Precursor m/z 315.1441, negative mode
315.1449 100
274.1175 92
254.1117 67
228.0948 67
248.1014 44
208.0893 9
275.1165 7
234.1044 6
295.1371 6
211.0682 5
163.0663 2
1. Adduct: [M-H]-
2. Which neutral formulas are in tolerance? C14H19F3N4O (+0.9 ppm), C11H20F4N4O2 (-2.7 ppm), C17H18F2N4 (+4.5 ppm), C7H16F4N10 (+5.8 ppm), C16H20N4O3 (-6.8 ppm); 40 CHNOPSFCl formulas within 10 ppm
3. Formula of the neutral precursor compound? C14H19F3N4O
4. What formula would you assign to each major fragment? 274.1175 C12H15F3N3O-; 254.1117 C12H14F2N3O-; 248.1014 C10H13F3N3O-
5. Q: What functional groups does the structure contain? amide, nitrile, pyrazole, trifluoromethyl
6. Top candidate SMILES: Cc1nn(CC(F)(F)F)c(C)c1C(C)C(=O)NC(C)CC#N
7. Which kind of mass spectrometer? Bruker timsTOF Pro 2
8. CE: 20/40/60 eV combined
9. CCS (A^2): 172.8
